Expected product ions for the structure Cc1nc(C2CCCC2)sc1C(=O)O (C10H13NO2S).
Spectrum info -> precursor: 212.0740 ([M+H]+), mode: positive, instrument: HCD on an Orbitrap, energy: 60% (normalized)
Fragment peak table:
strong (>30%): 44.9792 69.0696 [C5H9+] 69.9869 73.0104 100.0213 [C4H6NS+] 113.0291 [C5H7NS+] 126.0370 [C6H8NS+] 144.0113 [C5H6NO2S+] 157.0191 [C6H7NO2S+] 170.0270 [C7H8NO2S+] 183.0349 [C8H9NO2S+] 212.0741 [C10H14NO2S+]
